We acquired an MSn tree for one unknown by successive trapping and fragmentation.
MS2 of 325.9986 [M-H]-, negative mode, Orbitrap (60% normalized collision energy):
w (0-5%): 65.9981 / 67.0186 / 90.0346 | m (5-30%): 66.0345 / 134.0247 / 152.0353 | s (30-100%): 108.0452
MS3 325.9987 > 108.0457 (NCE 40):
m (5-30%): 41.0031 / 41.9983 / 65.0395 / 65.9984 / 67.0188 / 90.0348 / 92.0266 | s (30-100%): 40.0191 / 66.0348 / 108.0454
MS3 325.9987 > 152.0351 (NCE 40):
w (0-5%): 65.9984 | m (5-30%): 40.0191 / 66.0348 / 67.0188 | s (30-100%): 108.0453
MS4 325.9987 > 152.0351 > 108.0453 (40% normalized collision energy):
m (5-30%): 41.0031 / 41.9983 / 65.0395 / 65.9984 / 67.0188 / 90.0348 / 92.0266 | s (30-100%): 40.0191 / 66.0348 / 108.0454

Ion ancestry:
C14H10Cl2NO4- -(C8H4Cl2O3)-> C6H6NO-
C14H10Cl2NO4- -(C7H4Cl2O)-> C7H6NO3- -(CO2)-> C6H6NO-
1. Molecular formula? C14H11Cl2NO4
2. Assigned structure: O=C(O)c1ccc(NCc2cc(Cl)cc(Cl)c2O)cc1O
